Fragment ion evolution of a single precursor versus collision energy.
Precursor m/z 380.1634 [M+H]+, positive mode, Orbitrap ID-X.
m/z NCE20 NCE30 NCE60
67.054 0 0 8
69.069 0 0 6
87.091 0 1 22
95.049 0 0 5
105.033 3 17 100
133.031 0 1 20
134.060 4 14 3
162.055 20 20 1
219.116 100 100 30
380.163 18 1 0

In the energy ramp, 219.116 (C9H19N2O2S+) starts as the base peak and 105.033 (C7H5O+) ends as it.
Q: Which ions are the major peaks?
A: 219.116 C9H19N2O2S+, 162.055 C9H8NO2+, 134.060 C8H8NO+, 133.031 C5H9O2S+, 105.033 C7H5O+, 87.091 C4H11N2+
Q: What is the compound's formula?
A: C18H25N3O4S
Q: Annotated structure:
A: O=C(NCC(=O)N1CCN(C2CCS(=O)(=O)CC2)CC1)c1ccccc1
